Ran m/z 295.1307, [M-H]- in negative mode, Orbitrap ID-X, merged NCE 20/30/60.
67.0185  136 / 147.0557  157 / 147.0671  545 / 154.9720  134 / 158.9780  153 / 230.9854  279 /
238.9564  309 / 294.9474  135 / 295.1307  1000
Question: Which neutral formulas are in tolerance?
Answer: C20H18F2 (+1.1 ppm), C13H26FO2PS (+1.6 ppm), C15H16N6O (-2.0 ppm), C14H20N2O5 (+2.5 ppm); 16 CHNOPSFCl formulas within 5 ppm
Question: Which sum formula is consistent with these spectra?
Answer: C15H16N6O
Question: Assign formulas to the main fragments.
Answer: 147.0671 C7H7N4-, 147.0557 C8H7N2O-, 67.0185 C4H3O-
Question: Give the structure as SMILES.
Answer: Cc1[nH]nc2ncc(NC(=O)C3CCn4cncc4C3)cc12
